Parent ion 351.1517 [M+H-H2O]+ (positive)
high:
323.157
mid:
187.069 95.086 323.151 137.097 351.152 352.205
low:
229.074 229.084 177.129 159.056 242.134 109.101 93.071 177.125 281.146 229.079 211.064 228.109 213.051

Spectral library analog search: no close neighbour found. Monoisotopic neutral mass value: 368.1548. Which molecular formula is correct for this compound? C18H22F2N2O4. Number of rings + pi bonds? 8. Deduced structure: CC(=O)Nc1cc(NC(=O)CC2(C(=O)O)CCCCCC2)c(F)cc1F. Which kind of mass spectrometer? Bruker timsTOF Pro 2. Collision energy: 20 eV. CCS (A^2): 182.1.
